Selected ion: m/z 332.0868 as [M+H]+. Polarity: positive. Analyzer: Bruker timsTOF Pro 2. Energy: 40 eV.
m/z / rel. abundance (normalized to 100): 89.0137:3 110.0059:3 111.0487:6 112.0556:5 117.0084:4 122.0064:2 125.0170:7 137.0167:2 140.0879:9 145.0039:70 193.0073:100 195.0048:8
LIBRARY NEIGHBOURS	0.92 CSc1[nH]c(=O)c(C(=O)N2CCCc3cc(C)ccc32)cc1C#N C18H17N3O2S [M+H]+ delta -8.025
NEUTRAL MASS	331.0791
FORMULA	C16H14FN3O2S
SMILES	CCN(C(=O)c1cc(C#N)c(SC)[nH]c1=O)c1ccc(F)cc1
NAME	5-cyano-N-ethyl-N-(4-fluorophenyl)-6-(methylsulfanyl)-2-oxo-1,2-dihydropyridine-3-carboxamide
